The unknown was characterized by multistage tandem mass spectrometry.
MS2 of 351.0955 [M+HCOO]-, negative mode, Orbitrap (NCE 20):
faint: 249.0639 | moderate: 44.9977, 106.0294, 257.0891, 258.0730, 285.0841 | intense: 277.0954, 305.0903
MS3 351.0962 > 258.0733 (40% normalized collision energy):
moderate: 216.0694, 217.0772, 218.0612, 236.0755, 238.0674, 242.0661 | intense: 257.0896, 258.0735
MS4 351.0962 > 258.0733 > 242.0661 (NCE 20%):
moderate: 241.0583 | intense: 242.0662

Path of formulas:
C17H14F3N2O3- -(C2H4FNO2)-> C15H10F2NO-
Question: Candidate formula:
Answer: C16H13F3N2O
Question: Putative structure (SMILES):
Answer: N#CC1(CC(=O)NCC#Cc2ccc(C(F)(F)F)cc2)CC1
